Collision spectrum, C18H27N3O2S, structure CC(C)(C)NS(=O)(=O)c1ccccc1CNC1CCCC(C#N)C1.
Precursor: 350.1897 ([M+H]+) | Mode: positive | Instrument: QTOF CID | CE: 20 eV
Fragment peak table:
74.0971 (3, C4H12N+), 170.0273 (68, C7H8NO2S+), 277.1011 (55, C14H17N2O2S+), 294.1279 (76, C14H20N3O2S+), 350.1906 (100, C18H28N3O2S+)
CCS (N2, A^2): 186.1
